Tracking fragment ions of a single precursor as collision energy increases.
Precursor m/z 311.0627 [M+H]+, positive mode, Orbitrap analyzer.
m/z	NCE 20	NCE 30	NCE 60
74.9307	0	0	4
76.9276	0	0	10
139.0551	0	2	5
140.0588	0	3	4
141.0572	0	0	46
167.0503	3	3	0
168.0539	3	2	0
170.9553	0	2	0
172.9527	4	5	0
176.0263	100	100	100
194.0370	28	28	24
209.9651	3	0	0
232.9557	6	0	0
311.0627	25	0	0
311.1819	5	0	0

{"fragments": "176.0263 C10H7ClN+", "formula": "C14H15ClN2O2S", "smiles": "S1(=O)(=O)CCC(NCc2ccc(Cl)c3cccnc23)C1"}
